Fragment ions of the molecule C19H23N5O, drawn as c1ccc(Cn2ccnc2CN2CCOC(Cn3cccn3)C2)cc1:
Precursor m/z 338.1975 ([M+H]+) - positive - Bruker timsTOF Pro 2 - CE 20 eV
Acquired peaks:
91.054  12 C7H7+ / 171.092  95 C11H11N2+ / 180.114  7 C9H14N3O+ / 338.198  100 C19H24N5O+
